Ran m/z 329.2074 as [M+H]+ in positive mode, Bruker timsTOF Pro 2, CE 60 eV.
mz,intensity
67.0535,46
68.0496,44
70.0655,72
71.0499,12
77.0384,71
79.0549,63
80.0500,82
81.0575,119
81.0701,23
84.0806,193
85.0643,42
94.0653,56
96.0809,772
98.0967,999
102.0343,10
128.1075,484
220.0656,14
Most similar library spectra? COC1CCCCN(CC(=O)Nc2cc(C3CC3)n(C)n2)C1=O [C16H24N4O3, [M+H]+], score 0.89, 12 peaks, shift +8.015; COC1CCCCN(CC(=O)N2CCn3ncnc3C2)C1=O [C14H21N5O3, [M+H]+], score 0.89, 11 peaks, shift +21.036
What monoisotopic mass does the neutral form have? 328.1998
Possible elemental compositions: C16H28N2O5 (+0.9 ppm), C13H29FN2O6 (-2.6 ppm), C16H31ClF2O2 (+6.3 ppm), C14H27F3N2O3 (+8.4 ppm); 26 CHNOPSFCl formulas within 10 ppm
Formula: C16H28N2O5
Candidate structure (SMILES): N1(CC(=O)N2CCC(OCCO)CC2)CCCCC(OC)C1=O
